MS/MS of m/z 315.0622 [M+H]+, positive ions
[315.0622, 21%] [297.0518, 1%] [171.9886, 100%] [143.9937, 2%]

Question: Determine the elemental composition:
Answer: C16H14N2OS2
Question: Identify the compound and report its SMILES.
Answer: c1cc(NC(=O)CSc2nc(C)cs2)cc2ccccc12
Question: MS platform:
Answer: Orbitrap ID-X
Question: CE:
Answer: NCE 15
